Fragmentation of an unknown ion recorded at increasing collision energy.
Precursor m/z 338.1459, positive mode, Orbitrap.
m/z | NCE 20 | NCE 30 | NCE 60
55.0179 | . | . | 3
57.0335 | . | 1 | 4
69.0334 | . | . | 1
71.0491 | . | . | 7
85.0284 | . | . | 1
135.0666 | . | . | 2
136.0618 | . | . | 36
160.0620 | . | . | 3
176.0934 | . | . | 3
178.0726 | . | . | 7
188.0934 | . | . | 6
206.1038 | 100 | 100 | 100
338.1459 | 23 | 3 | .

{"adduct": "[M+H]+", "fragments": "206.1038 C9H12N5O+, 136.0618 C5H6N5+", "formula": "C14H19N5O5", "class": "Nucleosides, nucleotides, and analogues / Purine nucleosides", "name": "Tecadenoson", "smiles": "OCC1OC(n2cnc3c(NC4CCOC4)ncnc32)C(O)C1O"}
